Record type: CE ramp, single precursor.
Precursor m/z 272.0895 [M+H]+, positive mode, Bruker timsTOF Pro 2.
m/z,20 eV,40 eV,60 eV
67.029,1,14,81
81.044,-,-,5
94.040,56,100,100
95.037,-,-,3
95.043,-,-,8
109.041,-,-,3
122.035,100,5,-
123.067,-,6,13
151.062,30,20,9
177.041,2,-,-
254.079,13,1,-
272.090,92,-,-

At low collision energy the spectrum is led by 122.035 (C5H4N3O+); at high energy, 94.040 (C4H4N3+) takes over.
- Assigned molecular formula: C11H9N7O2
- Title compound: 3-amino-N-[5-(furan-2-yl)-4H-1,2,4-triazol-3-yl]pyrazine-2-carboxamide
- Tentative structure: Nc1nccnc1C(=O)Nc1nnc(-c2ccco2)[nH]1
